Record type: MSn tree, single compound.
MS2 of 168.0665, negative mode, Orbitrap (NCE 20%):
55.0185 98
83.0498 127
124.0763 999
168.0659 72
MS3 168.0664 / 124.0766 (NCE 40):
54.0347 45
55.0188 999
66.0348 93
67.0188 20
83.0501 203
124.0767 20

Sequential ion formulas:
C8H10NO3-, minus CO2 gives C7H10NO-
ADDUCT: [M-H]-
FORMULA: C8H11NO3
SMILES: c1(C(=O)O)oc(C(C)C)nc1C
